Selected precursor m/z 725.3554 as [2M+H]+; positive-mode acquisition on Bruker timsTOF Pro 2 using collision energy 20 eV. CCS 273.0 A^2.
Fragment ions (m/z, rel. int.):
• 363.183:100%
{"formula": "C21H22N4O2", "fragments": "363.183 C21H23N4O2+"}
